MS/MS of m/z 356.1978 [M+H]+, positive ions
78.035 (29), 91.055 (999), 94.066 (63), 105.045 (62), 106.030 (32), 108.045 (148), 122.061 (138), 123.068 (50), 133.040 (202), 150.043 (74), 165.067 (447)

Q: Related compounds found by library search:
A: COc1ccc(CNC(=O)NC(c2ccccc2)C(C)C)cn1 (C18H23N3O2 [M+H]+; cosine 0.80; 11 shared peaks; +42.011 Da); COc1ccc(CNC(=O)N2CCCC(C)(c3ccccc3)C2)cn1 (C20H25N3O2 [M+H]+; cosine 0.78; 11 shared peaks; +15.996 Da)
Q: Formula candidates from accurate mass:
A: C13H31ClN5O2P (+0.4 ppm), C17H26FN3O4 (-0.6 ppm), C20H25N3O3 (+2.6 ppm), C12H30ClN7OS (-4.5 ppm); 42 CHNOPSFCl formulas within 10 ppm
Q: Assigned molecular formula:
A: C20H25N3O3
Q: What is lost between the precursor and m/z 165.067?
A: C12H17NO
Q: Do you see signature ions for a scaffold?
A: 91.055 = benzyl/tropylium
Q: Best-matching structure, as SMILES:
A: C1COC(CN(Cc2ccccc2)C(=O)NCc2ccc(OC)nc2)C1
Q: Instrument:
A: Bruker timsTOF Pro 2
Q: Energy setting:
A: 60 eV
Q: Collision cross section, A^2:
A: 187.1
